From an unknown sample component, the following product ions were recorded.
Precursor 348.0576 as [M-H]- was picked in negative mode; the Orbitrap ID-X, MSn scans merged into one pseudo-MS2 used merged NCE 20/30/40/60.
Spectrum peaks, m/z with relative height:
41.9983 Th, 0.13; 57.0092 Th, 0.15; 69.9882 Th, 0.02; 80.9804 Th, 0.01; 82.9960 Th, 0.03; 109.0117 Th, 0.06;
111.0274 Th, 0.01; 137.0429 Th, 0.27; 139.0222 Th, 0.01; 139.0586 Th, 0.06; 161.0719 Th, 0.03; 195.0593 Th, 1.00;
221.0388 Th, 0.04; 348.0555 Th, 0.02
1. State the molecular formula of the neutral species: C16H16ClN3O2S
2. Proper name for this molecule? N-(3-chlorophenyl)-2-(4,5,6,7-tetrahydro-1-benzothien-3-ylcarbonyl)hydrazinecarboxamide
3. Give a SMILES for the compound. O=C(NNC(=O)c1csc2c1CCCC2)Nc1cccc(Cl)c1
